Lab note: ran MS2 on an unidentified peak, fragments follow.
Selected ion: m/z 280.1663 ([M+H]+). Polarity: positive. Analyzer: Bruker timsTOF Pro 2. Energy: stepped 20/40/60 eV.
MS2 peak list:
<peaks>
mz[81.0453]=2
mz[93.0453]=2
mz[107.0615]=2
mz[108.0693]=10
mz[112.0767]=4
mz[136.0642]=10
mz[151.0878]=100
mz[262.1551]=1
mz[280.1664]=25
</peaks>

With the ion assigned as [M+H]+, the free molecule has mass 280.1663 - 1.0073 = 279.1590.
Formula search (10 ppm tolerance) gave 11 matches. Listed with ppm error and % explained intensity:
C14H21N3O3 +2.6 ppm, 99%
C12H23F2N3S +3.4 ppm, 9%
C12H18FN7 -6.3 ppm, 12%
C8H22N7O2P +6.3 ppm, 12%
m/z 151.0878 is explained by C14H21N3O3 as C8H11N2O+; no subformula of C12H18FN7 matches it.
C14H21N3O3 was retained as the molecular formula: +2.6 ppm, RDBE 6, best fragment agreement.
What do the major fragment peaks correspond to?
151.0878 C8H11N2O+, loss of C6H11NO2
136.0642 C7H8N2O+, loss of C7H14NO2
112.0767 C6H10NO+, loss of C8H12N2O2
108.0693 C6H8N2+, loss of C8H14NO3
Observed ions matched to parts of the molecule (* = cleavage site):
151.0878 *C(=O)c1cc(C(C)C)n(C)n1
It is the C14H21N3O3 compound drawn as n1c(C(=O)N2CCC(C(=O)O)CC2)cc(C(C)C)n1C.
Be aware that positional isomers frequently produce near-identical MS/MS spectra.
